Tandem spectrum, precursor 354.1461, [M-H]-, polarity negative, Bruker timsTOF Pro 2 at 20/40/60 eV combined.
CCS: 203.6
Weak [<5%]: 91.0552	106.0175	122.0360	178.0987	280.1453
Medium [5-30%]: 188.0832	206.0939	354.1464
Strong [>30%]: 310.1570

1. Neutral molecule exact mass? 355.1532
2. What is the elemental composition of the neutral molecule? C19H21N3O4
3. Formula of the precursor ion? C19H20N3O4-
4. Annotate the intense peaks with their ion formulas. 310.1570 C18H20N3O2-; 206.0939 C10H12N3O2-; 188.0832 C10H10N3O-
5. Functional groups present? carboxylic acid; amide; benzene ring; piperidine
6. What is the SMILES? O=C(c1cnc(C(=O)O)cn1)N1CCC(OCCc2ccccc2)CC1
